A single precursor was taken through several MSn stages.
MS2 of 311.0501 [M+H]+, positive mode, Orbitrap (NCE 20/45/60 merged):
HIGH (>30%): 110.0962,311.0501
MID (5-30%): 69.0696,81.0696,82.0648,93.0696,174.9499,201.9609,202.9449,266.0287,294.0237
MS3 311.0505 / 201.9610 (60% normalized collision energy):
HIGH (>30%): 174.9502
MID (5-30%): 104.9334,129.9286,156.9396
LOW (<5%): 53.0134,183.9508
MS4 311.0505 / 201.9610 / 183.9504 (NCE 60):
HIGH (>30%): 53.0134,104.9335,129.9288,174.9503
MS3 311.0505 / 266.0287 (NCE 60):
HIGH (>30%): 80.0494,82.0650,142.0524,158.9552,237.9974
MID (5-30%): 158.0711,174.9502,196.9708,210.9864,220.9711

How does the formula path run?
C12H16BrN4O+, minus C7H11N gives C5H5BrN3O+, minus H2O gives C5H3BrN3+
C12H16BrN4O+, minus CH3NO gives C11H13BrN3+
Neutral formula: C12H15BrN4O. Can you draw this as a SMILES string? O=C(NC12CCCC1NCC2)c1ncc(Br)cn1.
